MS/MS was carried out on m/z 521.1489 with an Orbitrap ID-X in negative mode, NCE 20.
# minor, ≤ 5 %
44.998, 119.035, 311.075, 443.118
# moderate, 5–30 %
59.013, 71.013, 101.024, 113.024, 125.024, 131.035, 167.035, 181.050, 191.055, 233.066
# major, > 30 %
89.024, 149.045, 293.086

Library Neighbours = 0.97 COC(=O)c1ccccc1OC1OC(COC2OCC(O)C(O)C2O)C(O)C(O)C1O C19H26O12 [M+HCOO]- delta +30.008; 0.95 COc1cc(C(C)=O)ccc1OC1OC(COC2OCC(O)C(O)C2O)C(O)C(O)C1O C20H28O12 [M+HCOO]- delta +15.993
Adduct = [M+HCOO]-
Formula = C20H28O13
Precursor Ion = C21H29O15-
Fragments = 293.086 C11H17O9-, 149.045 C5H9O5-, 131.035 C5H7O4-, 125.024 C6H5O3-, 89.024 C3H5O3-
Class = Organic oxygen compounds > Organooxygen compounds > Carbohydrates and carbohydrate conjugates
Smiles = COC(=O)c1ccc(OC)cc1OC1OC(COC2OCC(O)C(O)C2O)C(O)C(O)C1O
Name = Primeverin
